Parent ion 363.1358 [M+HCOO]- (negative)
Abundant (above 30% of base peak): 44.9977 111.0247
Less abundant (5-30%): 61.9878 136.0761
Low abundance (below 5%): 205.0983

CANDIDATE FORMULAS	C17H19FN2O3 (-1.2 ppm), C12H19F5N2O2 (+2.9 ppm), C14H20F2N2O4 (-4.8 ppm); 23 CHNOPSFCl formulas within 5 ppm
FORMULA	C17H19FN2O3
FRAGMENTS	136.0761 C8H10NO-, 111.0247 C6H4FO-
GROUPS	methoxy, urea, benzene ring, aryl fluoride
SMILES	COc1ccc(C)cc1NC(=O)NCCOc1ccc(F)cc1
INSTRUMENT	Orbitrap ID-X
COLLISION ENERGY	NCE 20%
